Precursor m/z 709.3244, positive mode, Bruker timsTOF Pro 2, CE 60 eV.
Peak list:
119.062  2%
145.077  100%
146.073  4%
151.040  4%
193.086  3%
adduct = [2M+H]+
formula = C20H22N2O4
precursor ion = C40H45N4O8+
fragments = 151.040 C8H7O3+, 145.077 C9H9N2+
groups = ester, methoxy, benzene ring, pyridine, imidazole
smiles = COc1cc(C(=O)OCc2cn3cc(C)ccc3n2)ccc1OC(C)C
